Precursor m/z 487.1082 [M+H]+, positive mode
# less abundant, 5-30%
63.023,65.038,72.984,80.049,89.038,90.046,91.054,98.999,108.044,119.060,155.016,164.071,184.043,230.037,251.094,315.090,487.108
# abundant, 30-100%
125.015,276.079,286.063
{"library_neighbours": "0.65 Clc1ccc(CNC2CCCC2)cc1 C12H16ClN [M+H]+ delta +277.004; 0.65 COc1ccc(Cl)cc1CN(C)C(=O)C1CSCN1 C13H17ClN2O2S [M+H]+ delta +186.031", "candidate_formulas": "C24H23ClN2O5S (-1.4 ppm), C24H26Cl2F2O2S (+2.2 ppm), C21H14F4N8S (+2.3 ppm), C30H21ClF2S (-2.3 ppm), C14H22F3N8O2PS2 (+2.5 ppm); 244 CHNOPSFCl formulas within 5 ppm", "formula": "C24H23ClN2O5S", "groups": "amide; sulfonamide; benzene ring; aryl chloride", "smiles": "Cc1ccc(S(=O)(=O)N(CC(=O)Nc2ccc3c(c2)OCCO3)Cc2ccc(Cl)cc2)cc1", "instrument": "Orbitrap ID-X, MSn scans merged into one pseudo-MS2", "collision_energy": "merged NCE 20/30/40/60"}
